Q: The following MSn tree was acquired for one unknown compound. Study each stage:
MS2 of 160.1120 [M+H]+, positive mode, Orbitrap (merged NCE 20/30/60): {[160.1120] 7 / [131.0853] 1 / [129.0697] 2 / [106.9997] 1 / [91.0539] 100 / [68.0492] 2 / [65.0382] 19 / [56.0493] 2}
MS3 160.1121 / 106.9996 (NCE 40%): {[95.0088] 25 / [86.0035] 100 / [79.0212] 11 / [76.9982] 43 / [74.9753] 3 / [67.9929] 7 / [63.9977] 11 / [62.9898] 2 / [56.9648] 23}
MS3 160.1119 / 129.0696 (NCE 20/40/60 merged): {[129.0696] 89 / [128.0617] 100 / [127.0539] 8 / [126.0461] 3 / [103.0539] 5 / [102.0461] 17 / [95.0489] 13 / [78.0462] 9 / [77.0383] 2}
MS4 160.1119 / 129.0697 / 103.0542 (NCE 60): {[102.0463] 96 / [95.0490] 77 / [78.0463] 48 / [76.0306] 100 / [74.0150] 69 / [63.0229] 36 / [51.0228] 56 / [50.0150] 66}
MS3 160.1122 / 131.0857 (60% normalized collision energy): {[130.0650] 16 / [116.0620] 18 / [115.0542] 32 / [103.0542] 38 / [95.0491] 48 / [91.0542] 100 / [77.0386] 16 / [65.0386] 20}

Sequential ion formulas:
C11H14N+, minus CH5N gives C10H9+, minus C2H2 gives C8H7+
C11H14N+, minus CH3N gives C10H11+
- Give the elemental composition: C11H13N
- Give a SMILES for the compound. c1(CN(C)CC#C)ccccc1
- What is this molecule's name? pargyline
